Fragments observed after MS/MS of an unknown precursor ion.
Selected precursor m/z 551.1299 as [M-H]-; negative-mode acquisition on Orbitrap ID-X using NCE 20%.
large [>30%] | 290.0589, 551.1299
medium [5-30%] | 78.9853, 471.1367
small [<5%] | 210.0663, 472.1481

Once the [M-H]- adduct is accounted for, M = 551.1299 + 1.0073 = 552.1372 Da.
Formula: C26H22F2N6O4S, -3.5 ppm, RDBE 18 (one of 368 candidates at 5 ppm).
How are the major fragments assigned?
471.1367 C25H17F2N6O2-, loss of CH4O2S
78.9853 CH3O2S-, loss of C25H18F2N6O2
Here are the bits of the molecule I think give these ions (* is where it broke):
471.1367 *Nc1cc2[nH]c(C(=O)c3cnn(-c4cnc(Oc5c(F)cccc5F)cc4C)c3N)cc2cc1C
78.9853 *S(C)(=O)=O
Hence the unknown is Cc1cc2cc(C(=O)c3cnn(-c4cnc(Oc5c(F)cccc5F)cc4C)c3N)[nH]c2cc1NS(C)(=O)=O, corresponding to C26H22F2N6O4S.
